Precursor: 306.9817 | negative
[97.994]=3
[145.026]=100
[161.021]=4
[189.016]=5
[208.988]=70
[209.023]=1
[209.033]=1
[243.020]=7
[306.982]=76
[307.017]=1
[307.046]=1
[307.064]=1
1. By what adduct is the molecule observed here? [M-H]-
2. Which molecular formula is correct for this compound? C10H7F3N2O2S2
3. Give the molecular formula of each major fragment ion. 145.026 C7H4F3-
4. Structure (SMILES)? O=S(=O)(Nc1nccs1)c1cccc(C(F)(F)F)c1
5. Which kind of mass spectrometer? Orbitrap ID-X
6. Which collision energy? NCE 20/45/60 merged
